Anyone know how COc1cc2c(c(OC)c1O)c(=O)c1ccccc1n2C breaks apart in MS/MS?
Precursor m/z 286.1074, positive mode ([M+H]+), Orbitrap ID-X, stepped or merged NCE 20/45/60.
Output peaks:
168.0811  0.05
182.0604  0.17
196.0760  0.04
197.0838  0.14
225.0788  0.46
228.0661  0.03
242.0816  0.03
253.0735  0.35
270.0765  0.03
271.0843  0.17
286.1077  1.00
